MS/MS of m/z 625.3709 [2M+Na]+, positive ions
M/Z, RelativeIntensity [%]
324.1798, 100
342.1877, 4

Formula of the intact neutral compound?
C16H23N5O
What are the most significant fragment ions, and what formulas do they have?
324.1798 C16H23N5NaO+
Which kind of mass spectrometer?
Bruker timsTOF Pro 2
CE:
20 eV
Collision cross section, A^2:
227.7
